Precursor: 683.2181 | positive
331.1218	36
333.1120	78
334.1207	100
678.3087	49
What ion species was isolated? [2M+Na]+
Elemental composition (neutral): C18H19ClN2O2
Instrument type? Bruker timsTOF Pro 2
Collision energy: 20 eV
Collision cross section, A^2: 247.9
